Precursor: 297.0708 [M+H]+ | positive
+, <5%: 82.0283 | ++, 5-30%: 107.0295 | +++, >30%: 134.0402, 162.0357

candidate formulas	C13H13FN2O3S (+1.5 ppm), C13H16N2O2S2 (-6.1 ppm), C14H14FO4P (+7.3 ppm); 60 CHNOPSFCl formulas within 10 ppm
formula	C13H13FN2O3S
fragments	162.0357 C9H5FNO+, 134.0402 C8H5FN+
smiles	CS(=O)(=O)C1CN(C(=O)c2cc3c(F)cccc3[nH]2)C1
instrument	Bruker timsTOF Pro 2
collision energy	40 eV
ccs	167.2
